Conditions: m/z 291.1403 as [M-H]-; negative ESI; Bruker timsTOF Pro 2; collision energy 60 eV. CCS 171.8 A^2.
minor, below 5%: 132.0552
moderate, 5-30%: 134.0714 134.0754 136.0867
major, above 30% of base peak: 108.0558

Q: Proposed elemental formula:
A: C13H20N6S
Q: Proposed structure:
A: CC(C)c1nsc(NCCc2nnc3n2CCCC3)n1
